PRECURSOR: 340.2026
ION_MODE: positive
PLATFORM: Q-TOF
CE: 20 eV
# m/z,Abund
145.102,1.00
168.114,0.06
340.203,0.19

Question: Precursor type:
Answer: [M+H]+
Question: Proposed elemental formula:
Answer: C20H25N3O2
Question: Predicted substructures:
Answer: amide; benzene ring; piperidine
Question: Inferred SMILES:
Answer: Cc1noc(C2CCN(C(=O)C3(C)CCCc4ccccc43)CC2)n1
